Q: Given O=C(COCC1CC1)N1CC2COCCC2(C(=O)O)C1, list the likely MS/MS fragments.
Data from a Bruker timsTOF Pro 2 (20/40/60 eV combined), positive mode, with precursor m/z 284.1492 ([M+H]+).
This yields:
(79.0542,3%) C6H7+
(82.0653,4%) C5H8N+
(94.0653,3%) C6H8N+
(96.0808,4%) C6H10N+
(97.0649,7%) C6H9O+
(108.0811,4%) C7H10N+
(126.0919,46%) C7H12NO+
(138.0919,3%) C8H12NO+
(166.0990,2%) C10H14O2+
(172.0973,10%) C8H14NO3+
(184.0976,33%) C9H14NO3+
(212.0922,5%) C10H14NO4+
(230.1031,100%) C10H16NO5+
(242.1025,4%) C11H16NO5+
(284.1492,26%) C14H22NO5+
Collision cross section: 165.2
